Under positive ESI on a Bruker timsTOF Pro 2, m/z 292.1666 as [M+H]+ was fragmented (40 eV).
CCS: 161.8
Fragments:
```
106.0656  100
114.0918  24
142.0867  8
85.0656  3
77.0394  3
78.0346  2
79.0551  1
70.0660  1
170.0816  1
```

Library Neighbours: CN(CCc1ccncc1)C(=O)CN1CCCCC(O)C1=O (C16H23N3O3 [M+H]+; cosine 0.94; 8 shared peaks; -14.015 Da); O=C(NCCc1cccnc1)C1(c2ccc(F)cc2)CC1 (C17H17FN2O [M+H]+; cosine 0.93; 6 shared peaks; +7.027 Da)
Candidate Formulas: C12H22FN3O4 (-0.4 ppm), C14H26ClNO3 (-2.7 ppm), C15H21N3O3 (+3.5 ppm), C10H19F2N7O (-8.9 ppm); 16 CHNOPSFCl formulas within 10 ppm
Formula: C15H21N3O3
Fragments: 142.0867 C7H12NO2+, 114.0918 C6H12NO+, 106.0656 C7H8N+
Name: 2-(3-hydroxy-2-oxoazepan-1-yl)-N-[2-(pyridin-4-yl)ethyl]acetamide
Smiles: O=C(CN1CCCCC(O)C1=O)NCCc1ccncc1
